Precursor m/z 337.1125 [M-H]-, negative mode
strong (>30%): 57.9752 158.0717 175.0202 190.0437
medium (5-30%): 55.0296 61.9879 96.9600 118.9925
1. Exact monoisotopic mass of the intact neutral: 338.1201
2. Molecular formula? C18H18N4OS
3. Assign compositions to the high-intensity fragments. 190.0437 C9H8N3S-; 158.0717 C9H8N3-; 57.9752 CNS-
4. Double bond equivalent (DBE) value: 12
5. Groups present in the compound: amide; thioether; benzene ring
6. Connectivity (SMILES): Cc1ccc(NC(=O)CSc2nnc(-c3ccccc3)n2C)cc1
7. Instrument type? Orbitrap ID-X
8. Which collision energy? NCE 60%
